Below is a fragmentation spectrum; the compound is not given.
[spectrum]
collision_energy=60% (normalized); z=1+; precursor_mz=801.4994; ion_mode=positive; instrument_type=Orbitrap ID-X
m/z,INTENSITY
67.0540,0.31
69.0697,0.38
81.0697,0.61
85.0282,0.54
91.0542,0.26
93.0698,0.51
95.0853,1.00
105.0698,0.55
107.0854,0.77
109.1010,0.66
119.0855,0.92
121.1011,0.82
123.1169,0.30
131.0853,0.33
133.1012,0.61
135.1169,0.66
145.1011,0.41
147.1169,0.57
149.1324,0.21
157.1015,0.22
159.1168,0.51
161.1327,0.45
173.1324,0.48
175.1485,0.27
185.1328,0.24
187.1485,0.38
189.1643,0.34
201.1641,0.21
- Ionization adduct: [M+H]+
- Which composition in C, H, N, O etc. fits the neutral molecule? C42H72O14
- Identify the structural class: Lipids and lipid-like molecules > Steroids and steroid derivatives > Steroidal glycosides
- Molecule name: Mogroside IIe
- Structure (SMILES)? CC(CCC(OC1OC(CO)C(O)C(O)C1O)C(C)(C)O)C1CCC2(C)C3CC=C4C(CCC(OC5OC(CO)C(O)C(O)C5O)C4(C)C)C3(C)C(O)CC12C
- Occurs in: Siraitia grosvenorii
